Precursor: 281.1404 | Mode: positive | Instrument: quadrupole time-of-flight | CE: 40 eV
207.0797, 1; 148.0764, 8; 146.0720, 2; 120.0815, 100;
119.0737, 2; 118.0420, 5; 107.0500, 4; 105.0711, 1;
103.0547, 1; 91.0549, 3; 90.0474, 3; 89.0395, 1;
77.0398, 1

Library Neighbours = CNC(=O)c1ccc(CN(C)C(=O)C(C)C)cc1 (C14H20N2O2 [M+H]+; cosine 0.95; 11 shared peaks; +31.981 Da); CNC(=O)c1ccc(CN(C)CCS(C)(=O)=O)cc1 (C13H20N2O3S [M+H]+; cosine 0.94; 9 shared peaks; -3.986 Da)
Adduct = [M+H]+
Candidate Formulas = C8H18ClFN8 (+1.5 ppm), C16H16N4O (+2.5 ppm), C12H24O5S (-4.7 ppm), C8H20N6O3S (+4.9 ppm), C13H20N4OS (-9.5 ppm); 20 CHNOPSFCl formulas within 10 ppm
Formula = C16H16N4O
Fragments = 148.0764 C9H10NO+, 120.0815 C8H10N+, 107.0500 C7H7O+, 91.0549 C7H7+
Smiles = CNC(=O)c1ccc(CN(C)c2ccc(C#N)cn2)cc1
Name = 4-{[(5-cyanopyridin-2-yl)(methyl)amino]methyl}-N-methylbenzamide
